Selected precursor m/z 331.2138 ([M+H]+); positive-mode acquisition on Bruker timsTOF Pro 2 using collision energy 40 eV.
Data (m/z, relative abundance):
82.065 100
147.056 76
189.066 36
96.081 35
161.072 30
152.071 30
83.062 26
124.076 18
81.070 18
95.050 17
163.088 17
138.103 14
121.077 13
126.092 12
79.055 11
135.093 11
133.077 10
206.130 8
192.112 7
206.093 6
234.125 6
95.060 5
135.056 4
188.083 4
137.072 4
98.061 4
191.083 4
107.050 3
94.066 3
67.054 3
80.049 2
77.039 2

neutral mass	330.2056
precursor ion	C18H27N4O2+
fragments	189.066 C10H9N2O2+, 161.072 C9H9N2O+, 147.056 C8H7N2O+, 96.081 C6H10N+, 82.065 C5H8N+
formula	C18H26N4O2
rdbe	8
groups	amide, lactam, pyrazole
smiles	CC1=CCN(C(=O)C2CCC(=O)N(CC)C2c2ccnn2C)CC1
